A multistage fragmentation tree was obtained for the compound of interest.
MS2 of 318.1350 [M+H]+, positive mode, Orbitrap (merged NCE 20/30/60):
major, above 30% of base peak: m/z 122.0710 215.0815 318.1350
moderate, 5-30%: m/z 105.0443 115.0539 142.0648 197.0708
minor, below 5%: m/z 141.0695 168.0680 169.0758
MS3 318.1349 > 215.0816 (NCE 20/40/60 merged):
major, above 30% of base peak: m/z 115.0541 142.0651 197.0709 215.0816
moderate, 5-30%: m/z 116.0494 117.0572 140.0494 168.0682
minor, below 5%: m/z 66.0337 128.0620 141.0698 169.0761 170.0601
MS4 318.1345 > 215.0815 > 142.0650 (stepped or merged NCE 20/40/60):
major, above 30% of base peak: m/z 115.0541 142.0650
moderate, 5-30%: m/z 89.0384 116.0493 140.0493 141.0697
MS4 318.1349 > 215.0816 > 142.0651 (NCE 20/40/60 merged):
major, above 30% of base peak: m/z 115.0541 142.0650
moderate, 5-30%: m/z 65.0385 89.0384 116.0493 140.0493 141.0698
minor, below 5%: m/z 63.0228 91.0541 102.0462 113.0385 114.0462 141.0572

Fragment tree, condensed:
C18H16N5O+ -(C8H7)-> C10H9N5O+
1. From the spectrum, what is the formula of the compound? C18H15N5O
2. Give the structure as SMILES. O=C(NN=Cc1cccnc1)c1[nH]nc2c1CCc1ccccc1-2
